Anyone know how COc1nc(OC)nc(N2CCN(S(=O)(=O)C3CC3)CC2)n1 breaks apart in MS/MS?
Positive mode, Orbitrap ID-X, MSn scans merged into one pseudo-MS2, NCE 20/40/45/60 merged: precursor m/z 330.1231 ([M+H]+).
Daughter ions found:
330.1227 = 1000 = C12H20N5O4S+ / 224.1142 = 123 = C9H14N5O2+ / 210.0986 = 111 = C8H12N5O2+ / 198.1110 = 31 = C8H14N4O2+ / 197.1032 = 47 = C8H13N4O2+ / 183.0876 = 195 = C7H11N4O2+ / 171.0877 = 51 = C6H11N4O2+ / 170.0798 = 103 = C6H10N4O2+ / 169.0720 = 112 = C6H9N4O2+ / 157.0719 = 159 = C5H9N4O2+ / 156.0767 = 28 / 155.0562 = 145 = C5H7N4O2+ / 112.0868 = 28 / 83.0603 = 54 = C4H7N2+ / 71.0603 = 28 / 69.0446 = 43 / 58.0287 = 31 / 57.0446 = 111 / 56.0494 = 30 = C3H6N+ / 43.0291 = 28
